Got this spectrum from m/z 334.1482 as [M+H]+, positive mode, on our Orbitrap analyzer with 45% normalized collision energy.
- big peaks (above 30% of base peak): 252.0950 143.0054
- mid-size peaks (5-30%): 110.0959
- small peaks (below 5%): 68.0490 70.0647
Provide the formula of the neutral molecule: C18H21ClFN3
Which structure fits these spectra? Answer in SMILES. Cc1cnn(C2CC3CCC(C2)N3Cc2c(F)cccc2Cl)c1
